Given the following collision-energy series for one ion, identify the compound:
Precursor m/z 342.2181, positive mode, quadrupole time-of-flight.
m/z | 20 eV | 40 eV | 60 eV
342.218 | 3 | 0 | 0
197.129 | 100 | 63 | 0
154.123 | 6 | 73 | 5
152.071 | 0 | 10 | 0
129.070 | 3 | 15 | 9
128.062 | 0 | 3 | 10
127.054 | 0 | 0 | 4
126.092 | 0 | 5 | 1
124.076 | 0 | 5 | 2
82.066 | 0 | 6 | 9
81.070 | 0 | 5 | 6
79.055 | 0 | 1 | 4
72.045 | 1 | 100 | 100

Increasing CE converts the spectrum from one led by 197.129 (C10H17N2O2+) to one led by 72.045 (C3H6NO+).
Precursor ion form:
[M+H]+
Predicted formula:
C20H27N3O2
Identify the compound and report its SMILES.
CN(C)C(=O)CC1CCN(C(=O)NC2C3Cc4ccccc4C32)CC1
